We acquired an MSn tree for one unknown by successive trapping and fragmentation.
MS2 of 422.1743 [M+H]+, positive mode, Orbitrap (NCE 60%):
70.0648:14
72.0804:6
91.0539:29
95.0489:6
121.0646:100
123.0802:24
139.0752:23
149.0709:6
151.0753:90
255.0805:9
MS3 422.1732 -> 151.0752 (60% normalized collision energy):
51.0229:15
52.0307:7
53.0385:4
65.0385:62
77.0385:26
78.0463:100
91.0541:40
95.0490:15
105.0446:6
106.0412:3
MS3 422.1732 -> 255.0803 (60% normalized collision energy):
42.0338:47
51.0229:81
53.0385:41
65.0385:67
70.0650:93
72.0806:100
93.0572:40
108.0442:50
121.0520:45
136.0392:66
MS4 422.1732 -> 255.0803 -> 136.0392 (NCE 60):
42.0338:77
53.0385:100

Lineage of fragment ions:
C20H28N3O5S+ -(C11H17N3O3S)-> C9H11O2+
1. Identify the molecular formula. C20H27N3O5S
2. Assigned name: N-[(2,5-DIMETHOXYPHENYL)METHYL]-3,5-DIMETHYL-4-(PYRROLIDINE-1-SULFONYL)-1H-PYRROLE-2-CARBOXAMIDE
3. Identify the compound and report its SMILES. O=S(=O)(c1c(C)[nH]c(C(=O)NCc2cc(OC)ccc2OC)c1C)N1CCCC1
